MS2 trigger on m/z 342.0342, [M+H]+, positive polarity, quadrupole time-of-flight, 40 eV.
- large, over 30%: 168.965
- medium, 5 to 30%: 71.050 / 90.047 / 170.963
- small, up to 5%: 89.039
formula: C14H16BrNO4
smiles: O=C(O)CN(Cc1cccc(Br)c1)C(=O)C1CCCO1
